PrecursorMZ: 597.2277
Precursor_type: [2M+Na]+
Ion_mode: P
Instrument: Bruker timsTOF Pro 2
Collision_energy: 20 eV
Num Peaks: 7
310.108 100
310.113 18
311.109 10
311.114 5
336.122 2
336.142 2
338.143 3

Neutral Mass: 287.1191
Formula: C13H21NO4S
Precursor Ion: C26H42N2NaO8S2+
Fragments: 310.108 C13H21NNaO4S+
